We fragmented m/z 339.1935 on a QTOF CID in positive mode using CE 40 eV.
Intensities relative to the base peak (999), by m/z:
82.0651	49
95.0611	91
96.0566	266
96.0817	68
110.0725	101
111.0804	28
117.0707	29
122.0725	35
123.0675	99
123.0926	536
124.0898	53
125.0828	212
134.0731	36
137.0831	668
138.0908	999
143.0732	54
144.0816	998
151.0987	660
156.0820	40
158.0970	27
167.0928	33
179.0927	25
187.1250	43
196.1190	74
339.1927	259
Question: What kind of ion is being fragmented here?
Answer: [M+H]+
Question: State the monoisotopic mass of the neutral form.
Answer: 338.1855
Question: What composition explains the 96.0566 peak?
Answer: C4H6N3+
Question: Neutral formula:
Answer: C18H22N6O
Question: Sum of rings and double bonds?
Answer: 11
Question: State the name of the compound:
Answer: N-[2-(1H-indol-3-yl)ethyl]-2-{3-methyl-5H,6H,7H,8H-[1,2,4]triazolo[4,3-a]pyrazin-7-yl}acetamide
Question: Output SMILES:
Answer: Cc1nnc2n1CCN(CC(=O)NCCc1c[nH]c3ccccc13)C2
